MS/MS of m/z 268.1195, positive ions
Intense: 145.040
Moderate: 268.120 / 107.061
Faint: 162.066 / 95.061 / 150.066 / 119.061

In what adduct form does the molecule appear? [M+H]+. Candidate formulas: C14H13N5O (+0.8 ppm), C11H14FN5O2 (-3.5 ppm), C7H18N5O4P (+9.7 ppm); 16 CHNOPSFCl formulas within 10 ppm. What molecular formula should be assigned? C14H13N5O. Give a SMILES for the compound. O=C(c1cnn2ccccc12)N1CCc2nc[nH]c2C1. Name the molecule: 5-{pyrazolo[1,5-a]pyridine-3-carbonyl}-3H,4H,5H,6H,7H-imidazo[4,5-c]pyridine. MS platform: Bruker timsTOF Pro 2. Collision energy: 20 eV. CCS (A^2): 166.8.
